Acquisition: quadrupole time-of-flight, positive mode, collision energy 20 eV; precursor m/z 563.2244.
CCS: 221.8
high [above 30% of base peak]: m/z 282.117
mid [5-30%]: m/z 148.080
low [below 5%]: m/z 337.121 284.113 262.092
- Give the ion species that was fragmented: [2M+H]+
- Write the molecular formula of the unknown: C14H19NO3S
- Predicted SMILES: Cc1ccc(O)c(C(=O)N2CCS(=O)CCC2C)c1
- Compound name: 4-(2-hydroxy-5-methylbenzoyl)-5-methyl-1lambda4,4-thiazepan-1-one
